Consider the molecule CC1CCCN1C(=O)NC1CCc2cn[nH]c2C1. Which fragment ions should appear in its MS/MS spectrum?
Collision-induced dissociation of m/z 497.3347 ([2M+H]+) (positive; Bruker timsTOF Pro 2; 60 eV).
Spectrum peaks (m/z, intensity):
# mass	I(rel)
86.0971	0.35
94.0659	0.05
104.0487	0.02
112.0755	0.13
121.0769	1.00
129.1027	0.12
164.0847	0.02
249.1682	0.04
